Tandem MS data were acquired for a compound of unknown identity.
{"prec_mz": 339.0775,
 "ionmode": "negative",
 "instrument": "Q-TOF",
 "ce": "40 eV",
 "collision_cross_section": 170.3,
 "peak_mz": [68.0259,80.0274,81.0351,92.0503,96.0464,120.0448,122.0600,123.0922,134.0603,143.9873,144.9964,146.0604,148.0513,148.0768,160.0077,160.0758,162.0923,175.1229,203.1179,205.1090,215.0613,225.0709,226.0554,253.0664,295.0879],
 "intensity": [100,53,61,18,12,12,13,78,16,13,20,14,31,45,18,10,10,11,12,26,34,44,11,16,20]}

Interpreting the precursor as [M-H]- gives M = 339.0775 + 1.0073, i.e. 340.0848 Da.
Only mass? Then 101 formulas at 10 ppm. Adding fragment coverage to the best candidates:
C12H14FN6O3P -0.4 ppm, 98%
C13H14ClFN6O2 -0.9 ppm, 98%
C13H16N4O5S +1.9 ppm, 100%
C14H18ClN4O2P -2.4 ppm, 100%
Fragment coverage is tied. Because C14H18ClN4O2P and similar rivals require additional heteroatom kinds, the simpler C13H16N4O5S is chosen (+1.9 ppm; RDBE 8).
Interpreting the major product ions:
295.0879 C12H15N4O3S-, loss of carbon dioxide (CO2)
226.0554 C10H12NO3S-, loss of C3H3N3O2
215.0613 C7H11N4O2S-, loss of C6H4O3
160.0077 C5H6NO3S-, loss of C8H9N3O2
144.9964 C5H5O3S-, loss of C8H10N4O2
123.0922 C7H11N2-, loss of C6H4N2O5S
81.0351 C5H5O-, loss of C8H10N4O4S
68.0259 C2H2N3-, loss of C11H13NO5S
Annotation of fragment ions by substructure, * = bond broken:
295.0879 *c1oc(S(=O)(=O)N2CCCC(n3ccnn3)C2)cc1C
226.0554 *c1oc(S(=O)(=O)N2CCCC(*)C2)cc1C
215.0613 *S(=O)(=O)N1CCCC(n2ccnn2)C1
144.9964 *c1oc(S(*)(=O)=O)cc1C
Best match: 3-methyl-5-{[3-(1H-1,2,3-triazol-1-yl)piperidin-1-yl]sulfonyl}furan-2-carboxylic acid (C13H16N4O5S), SMILES Cc1cc(S(=O)(=O)N2CCCC(n3ccnn3)C2)oc1C(=O)O
